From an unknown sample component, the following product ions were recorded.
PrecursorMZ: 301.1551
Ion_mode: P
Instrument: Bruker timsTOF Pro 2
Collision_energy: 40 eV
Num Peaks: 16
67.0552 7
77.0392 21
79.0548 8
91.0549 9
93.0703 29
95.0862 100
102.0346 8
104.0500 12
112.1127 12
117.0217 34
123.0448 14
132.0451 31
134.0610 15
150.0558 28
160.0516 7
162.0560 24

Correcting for [M+H]+, the parent compound comes out at 301.1551 - 1.0073 = 300.1478 Da.
With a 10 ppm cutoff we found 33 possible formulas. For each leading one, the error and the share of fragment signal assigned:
C10H20N8OS -0.8 ppm, 98%
C17H20N2O3 +1.4 ppm, 100%
C11H21N6O2P +4.9 ppm, 98%
Looks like C17H20N2O3 is the answer: fragments fit, +1.4 ppm, RDBE 9.
Annotated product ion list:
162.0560 C9H8NO2+, loss of C8H13NO
150.0558 C8H8NO2+, loss of C9H13NO
134.0610 C8H8NO+, loss of C9H13NO2
132.0451 C8H6NO+, loss of C9H15NO2
123.0448 C7H7O2+, loss of C10H14N2O
117.0217 C7H3NO+, loss of C10H18NO2
95.0862 C7H11+, loss of C10H10N2O3
93.0703 C7H9+, loss of C10H12N2O3
77.0392 C6H5+, loss of C11H16N2O3; phenyl
Candidate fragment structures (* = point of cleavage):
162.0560 *COc1ccc(C#N)c(OC)c1
150.0558 *Oc1ccc(C#N)c(OC)c1
134.0610 *c1ccc(C#N)c(OC)c1
132.0451 *c1ccc(C#N)c(OC)c1
Solution: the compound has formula C17H20N2O3 and SMILES COc1cc(OCC(=O)NC(C2CC2)C2CC2)ccc1C#N.
